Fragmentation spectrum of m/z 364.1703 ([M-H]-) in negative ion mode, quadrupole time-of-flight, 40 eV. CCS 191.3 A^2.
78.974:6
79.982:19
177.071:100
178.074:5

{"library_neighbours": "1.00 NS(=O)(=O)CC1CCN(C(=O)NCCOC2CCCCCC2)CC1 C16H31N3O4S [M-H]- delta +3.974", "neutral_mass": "365.1773", "formula": "C18H27N3O3S", "precursor_ion": "C18H26N3O3S-", "groups": "sulfonamide; urea; benzene ring; piperidine", "smiles": "NS(=O)(=O)CC1CCN(C(=O)NCC2CCCc3ccccc32)CC1"}
